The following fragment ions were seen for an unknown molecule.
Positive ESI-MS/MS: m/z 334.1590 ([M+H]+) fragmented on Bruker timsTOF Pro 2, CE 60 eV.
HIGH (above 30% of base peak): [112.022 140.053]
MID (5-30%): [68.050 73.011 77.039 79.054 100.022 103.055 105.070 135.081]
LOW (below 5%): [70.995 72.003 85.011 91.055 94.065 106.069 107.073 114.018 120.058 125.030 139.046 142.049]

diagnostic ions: 77.039 = phenyl
formula: C17H23N3O2S
rdbe: 8
groups: methoxy, urea, benzene ring, thiazole
smiles: Cc1csc(C(CC)NC(=O)NCCc2ccccc2OC)n1
